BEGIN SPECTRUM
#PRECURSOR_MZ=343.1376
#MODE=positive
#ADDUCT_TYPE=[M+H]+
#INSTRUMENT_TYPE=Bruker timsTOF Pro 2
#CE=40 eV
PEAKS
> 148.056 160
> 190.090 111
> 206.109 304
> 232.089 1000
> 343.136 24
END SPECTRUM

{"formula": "C18H16F2N4O", "precursor_ion": "C18H17F2N4O+", "groups": "urea, benzene ring, imidazole, aryl fluoride", "smiles": "Cc1nccn1-c1ccc(CNC(=O)Nc2ccccc2F)cc1F"}
